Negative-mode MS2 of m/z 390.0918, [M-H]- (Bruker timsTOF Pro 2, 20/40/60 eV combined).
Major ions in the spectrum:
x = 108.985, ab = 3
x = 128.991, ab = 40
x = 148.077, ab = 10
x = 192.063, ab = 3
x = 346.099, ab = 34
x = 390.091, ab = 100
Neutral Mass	391.0987
Precursor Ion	C20H18ClFNO4-
Fragments	346.099 C19H18ClFNO2-; 128.991 C6H3ClF-; 108.985 C6H2Cl-
Neutral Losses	CO2 (carbon dioxide) to 346.099
Formula	C20H19ClFNO4
Rdbe	11
Groups	carboxylic acid; amide; benzene ring; aryl fluoride; aryl chloride
Smiles	O=C(CCc1ccc(C(=O)O)cc1)NC1CCOC1c1ccc(Cl)c(F)c1
